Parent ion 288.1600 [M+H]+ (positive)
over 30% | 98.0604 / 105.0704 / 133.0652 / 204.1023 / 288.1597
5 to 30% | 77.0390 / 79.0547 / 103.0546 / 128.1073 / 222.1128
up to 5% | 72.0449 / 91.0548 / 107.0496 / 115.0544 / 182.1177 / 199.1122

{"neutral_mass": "287.1521", "formula": "C17H21NO3", "fragments": "204.1023 C12H14NO2+, 133.0652 C9H9O+, 128.1073 C7H14NO+, 105.0704 C8H9+, 103.0546 C8H7+, 98.0604 C5H8NO+, 79.0547 C6H7+, 77.0390 C6H5+", "diagnostic_ions": "77.0390 = phenyl", "smiles": "O=C(C1CCc2ccccc2O1)N1CCOCC12CCC2", "name": "5-(3,4-dihydro-2H-1-benzopyran-2-carbonyl)-8-oxa-5-azaspiro[3.5]nonane", "instrument": "Bruker timsTOF Pro 2", "collision_energy": "20/40/60 eV combined", "ccs": "167.8"}
